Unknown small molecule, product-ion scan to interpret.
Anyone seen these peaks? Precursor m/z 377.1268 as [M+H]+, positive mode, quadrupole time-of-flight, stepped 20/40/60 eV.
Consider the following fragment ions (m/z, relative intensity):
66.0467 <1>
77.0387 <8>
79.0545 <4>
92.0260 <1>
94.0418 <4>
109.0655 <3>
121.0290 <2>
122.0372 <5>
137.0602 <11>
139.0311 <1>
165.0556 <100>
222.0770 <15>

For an [M+H]+ ion, the uncharged species has mass 377.1268 - 1.0073 = 376.1195 Da.
131 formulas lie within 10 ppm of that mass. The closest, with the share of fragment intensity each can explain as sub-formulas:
C14H18F2N4O6 +0.2 ppm, 100%
C19H21ClN2O4 +1.4 ppm, 100%
C18H21N2O5P +1.9 ppm, 100%
C17H20N4O4S -2.7 ppm, 100%
Candidates C19H21ClN2O4 and C14H18F2N4O6 share identical fragment coverage; final call C19H21ClN2O4 (+1.4 ppm, RDBE 10).
The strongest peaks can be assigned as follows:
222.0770 C11H12NO4+, loss of C8H10ClN
165.0556 C9H9O3+, loss of C10H13ClN2O
137.0602 C8H9O2+, loss of C11H13ClN2O2
79.0545 C6H7+, loss of C13H15ClN2O4
77.0387 C6H5+, loss of C13H17ClN2O4; phenyl
The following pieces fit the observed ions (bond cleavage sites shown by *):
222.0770 *C(=O)CNC(=O)c1ccc(OC)c(OC)c1
165.0556 *C(=O)c1ccc(OC)c(OC)c1
137.0602 *c1ccc(OC)c(OC)c1
Taken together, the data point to COc1ccc(C(=O)NCC(=O)NCc2cc(Cl)ccc2C)cc1OC (C19H21ClN2O4).
